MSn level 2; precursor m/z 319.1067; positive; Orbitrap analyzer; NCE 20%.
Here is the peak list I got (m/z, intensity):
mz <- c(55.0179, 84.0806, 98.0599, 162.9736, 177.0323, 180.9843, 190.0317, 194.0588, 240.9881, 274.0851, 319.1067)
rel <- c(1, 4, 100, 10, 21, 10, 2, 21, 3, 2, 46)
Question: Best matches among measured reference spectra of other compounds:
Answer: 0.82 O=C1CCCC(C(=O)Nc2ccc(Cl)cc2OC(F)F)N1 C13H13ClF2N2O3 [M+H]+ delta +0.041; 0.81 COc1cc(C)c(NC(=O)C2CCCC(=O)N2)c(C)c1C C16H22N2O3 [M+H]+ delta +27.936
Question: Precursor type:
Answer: [M+H]+
Question: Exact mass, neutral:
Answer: 318.0991
Question: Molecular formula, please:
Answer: C14H14F4N2O2
Question: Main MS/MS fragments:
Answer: 194.0588 C8H8F4N+; 177.0323 C8H5F4+; 98.0599 C5H8NO+; 84.0806 C5H10N+
Question: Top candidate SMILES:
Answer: O=C1CCCC(C(=O)NCc2ccc(F)cc2C(F)(F)F)N1
